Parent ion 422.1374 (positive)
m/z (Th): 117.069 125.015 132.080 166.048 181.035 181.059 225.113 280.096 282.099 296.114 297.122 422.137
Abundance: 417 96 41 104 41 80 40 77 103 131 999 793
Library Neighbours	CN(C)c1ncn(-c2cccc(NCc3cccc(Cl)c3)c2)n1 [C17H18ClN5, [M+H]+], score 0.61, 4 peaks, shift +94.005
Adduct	[M+H]+
Formula	C22H20ClN5O2
Fragments	297.122 C15H15N5O2+, 296.114 C15H14N5O2+, 117.069 C9H9+
Smiles	Cn1c(=O)[nH]c(=O)c2c1nc(N1CCc3ccccc3C1)n2Cc1ccccc1Cl
Instrument	Orbitrap ID-X
Collision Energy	stepped or merged NCE 20/30/60
